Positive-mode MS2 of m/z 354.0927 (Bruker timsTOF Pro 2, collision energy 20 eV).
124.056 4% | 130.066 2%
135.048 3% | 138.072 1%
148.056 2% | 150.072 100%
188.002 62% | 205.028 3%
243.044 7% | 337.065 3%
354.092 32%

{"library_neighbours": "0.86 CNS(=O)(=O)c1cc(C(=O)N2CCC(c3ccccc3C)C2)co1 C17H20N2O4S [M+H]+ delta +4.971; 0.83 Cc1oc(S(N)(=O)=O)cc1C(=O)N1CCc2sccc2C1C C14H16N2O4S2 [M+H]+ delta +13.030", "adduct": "[M+H]+", "candidate_formulas": "C15H16FN3O4S (+2.5 ppm), C11H20F4NO3PS (+4.7 ppm), C23H15NOS (-5.7 ppm); 104 CHNOPSFCl formulas within 10 ppm", "formula": "C15H16FN3O4S", "precursor_ion": "C15H17FN3O4S+", "fragments": "337.065 C15H14FN2O4S+, 243.044 C9H11N2O4S+, 188.002 C6H6NO4S+, 150.072 C9H9FN+, 124.056 C7H7FN+", "smiles": "c1(S(=O)(=O)NC)cc(C(=O)N2CC(Nc3ccc(F)cc3)C2)co1", "name": "4-{3-[(4-fluorophenyl)amino]azetidine-1-carbonyl}-N-methylfuran-2-sulfonamide"}
